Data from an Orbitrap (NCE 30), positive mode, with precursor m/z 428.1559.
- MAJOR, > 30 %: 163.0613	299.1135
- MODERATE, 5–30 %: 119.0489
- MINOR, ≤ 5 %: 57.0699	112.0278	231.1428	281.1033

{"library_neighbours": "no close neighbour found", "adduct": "[M+H]+", "formula": "C20H21N5O6", "precursor_ion": "C20H22N5O6+", "diagnostic_ions": "57.0699 = butyl cation", "class": "Organic acids and derivatives > Carboxylic acids and derivatives > Amino acids, peptides, and analogues", "smiles": "Nc1nc(=O)c2c(CCc3ccc(C(=O)NC(CCC(=O)O)C(=O)O)cc3)c[nH]c2[nH]1"}
